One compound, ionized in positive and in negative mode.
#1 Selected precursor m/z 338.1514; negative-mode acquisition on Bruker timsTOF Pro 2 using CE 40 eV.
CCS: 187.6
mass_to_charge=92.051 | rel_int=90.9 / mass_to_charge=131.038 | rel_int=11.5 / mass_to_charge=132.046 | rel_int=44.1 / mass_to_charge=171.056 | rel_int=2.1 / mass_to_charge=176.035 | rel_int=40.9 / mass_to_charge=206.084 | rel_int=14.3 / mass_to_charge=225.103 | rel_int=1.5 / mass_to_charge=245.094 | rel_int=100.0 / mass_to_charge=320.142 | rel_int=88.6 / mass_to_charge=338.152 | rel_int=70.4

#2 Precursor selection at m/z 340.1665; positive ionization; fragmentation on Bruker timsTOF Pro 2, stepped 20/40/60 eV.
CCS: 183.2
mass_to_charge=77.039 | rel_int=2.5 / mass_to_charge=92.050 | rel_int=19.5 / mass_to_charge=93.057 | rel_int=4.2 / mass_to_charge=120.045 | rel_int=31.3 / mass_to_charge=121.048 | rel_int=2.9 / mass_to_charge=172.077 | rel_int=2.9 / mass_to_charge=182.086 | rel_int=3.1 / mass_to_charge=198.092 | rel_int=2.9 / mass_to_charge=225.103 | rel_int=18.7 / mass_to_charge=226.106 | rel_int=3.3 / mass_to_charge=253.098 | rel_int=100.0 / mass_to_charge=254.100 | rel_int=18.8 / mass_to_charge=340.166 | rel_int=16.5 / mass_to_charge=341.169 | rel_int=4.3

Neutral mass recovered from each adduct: 339.1587 from 338.1514 as [M-H]-; 339.1592 from 340.1665 as [M+H]+.
Question: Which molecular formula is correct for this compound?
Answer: C19H21N3O3
Question: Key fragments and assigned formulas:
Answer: from the [M+H]+ precursor, 253.098 C15H13N2O2+, 225.103 C14H13N2O+, 182.086 C12H10N2+, 120.045 C7H6NO+, 92.050 C6H6N+
Question: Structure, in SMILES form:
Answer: Cc1cncc(C(=O)Nc2cc(C(=O)N3CCOCC3)ccc2C)c1
